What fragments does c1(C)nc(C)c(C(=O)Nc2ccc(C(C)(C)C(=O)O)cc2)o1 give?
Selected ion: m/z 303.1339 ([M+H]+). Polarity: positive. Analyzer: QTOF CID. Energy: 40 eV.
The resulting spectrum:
257.129 <25%> = C15H17N2O2+ | 217.098 <20%> = C12H13N2O2+ | 174.080 <2%> = C10H10N2O+ | 160.077 <3%> = C10H10NO+ | 157.053 <5%> | 135.081 <30%> = C9H11O+ | 134.097 <17%> = C9H12N+ | 129.059 <2%> | 124.040 <77%> = C6H6NO2+ | 120.045 <5%> = C7H6NO+ | 117.071 <2%> = C9H9+ | 108.045 <3%> = C6H6NO+ | 107.050 <13%> | 106.066 <2%> | 98.061 <39%> = C5H8NO+ | 96.045 <100%> = C5H6NO+ | 77.040 <2%> = C6H5+ | 68.050 <6%> = C4H6N+
Ion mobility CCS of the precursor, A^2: 179.5
